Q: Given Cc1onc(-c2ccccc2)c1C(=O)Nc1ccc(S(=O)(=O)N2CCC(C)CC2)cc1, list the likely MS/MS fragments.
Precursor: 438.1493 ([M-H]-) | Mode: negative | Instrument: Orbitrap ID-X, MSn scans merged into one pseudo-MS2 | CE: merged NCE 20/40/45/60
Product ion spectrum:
65.998 [86], 82.029 [122] C4H4NO-, 91.043 [735] C6H5N-, 103.055 [59],
107.038 [709], 116.051 [443] C8H6N-, 131.050 [49], 155.004 [745] C6H5NO2S-,
158.061 [824] C10H8NO-, 253.101 [1000] C12H17N2O2S-, 276.090 [84] C17H12N2O2-, 438.149 [248] C23H24N3O4S-
